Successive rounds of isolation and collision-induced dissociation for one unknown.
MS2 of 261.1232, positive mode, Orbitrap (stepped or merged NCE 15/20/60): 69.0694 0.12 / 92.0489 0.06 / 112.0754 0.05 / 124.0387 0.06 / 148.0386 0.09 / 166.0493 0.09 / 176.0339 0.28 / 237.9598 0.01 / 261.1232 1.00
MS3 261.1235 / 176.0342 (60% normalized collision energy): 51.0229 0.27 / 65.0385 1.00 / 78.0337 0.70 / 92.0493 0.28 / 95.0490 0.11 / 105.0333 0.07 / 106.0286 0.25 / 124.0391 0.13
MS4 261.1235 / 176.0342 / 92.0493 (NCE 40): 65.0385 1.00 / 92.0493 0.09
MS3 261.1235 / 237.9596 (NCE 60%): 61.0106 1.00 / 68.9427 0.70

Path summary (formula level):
C14H17N2O3+, minus C5H11N gives C9H6NO3+, minus C3O3 gives C6H6N+
{"adduct": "[M+H]+", "formula": "C14H16N2O3", "smiles": "O=C1COc2ccc(C(=O)N3CCCCC3)cc2N1"}
